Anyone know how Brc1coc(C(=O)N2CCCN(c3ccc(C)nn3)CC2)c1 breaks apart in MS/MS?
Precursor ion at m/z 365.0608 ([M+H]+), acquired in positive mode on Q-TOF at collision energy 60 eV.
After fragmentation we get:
tall, over 30%: 172.9234
medium, 5 to 30%: 95.0609	116.9336	122.0717	144.9286	150.1033
short, up to 5%: 110.0717	134.0716	136.0878	148.0875
